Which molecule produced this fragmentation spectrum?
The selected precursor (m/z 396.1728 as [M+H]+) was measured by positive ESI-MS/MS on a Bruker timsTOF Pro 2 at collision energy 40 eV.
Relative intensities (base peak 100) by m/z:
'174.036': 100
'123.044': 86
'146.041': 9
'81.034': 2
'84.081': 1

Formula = C22H22FN3O3
Groups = amide, benzene ring, pyridine, piperidine, furan, aryl fluoride
Name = N-[1-(6-fluoroquinoline-8-carbonyl)piperidin-4-yl]-2,5-dimethylfuran-3-carboxamide
Smiles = c1c(F)cc2cccnc2c1C(=O)N1CCC(NC(=O)c2cc(C)oc2C)CC1
